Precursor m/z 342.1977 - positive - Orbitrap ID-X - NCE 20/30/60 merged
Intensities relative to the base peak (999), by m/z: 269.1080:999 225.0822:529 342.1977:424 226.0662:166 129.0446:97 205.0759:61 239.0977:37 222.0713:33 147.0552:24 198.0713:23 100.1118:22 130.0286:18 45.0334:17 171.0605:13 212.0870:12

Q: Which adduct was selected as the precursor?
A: [M+H]+
Q: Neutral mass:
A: 341.1903
Q: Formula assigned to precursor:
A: C20H25FN3O+
Q: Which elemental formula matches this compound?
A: C20H24FN3O
Q: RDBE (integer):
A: 10
Q: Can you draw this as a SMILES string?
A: CCN(CC)CCN1C(=O)c2ccccc2NC1c1cccc(F)c1
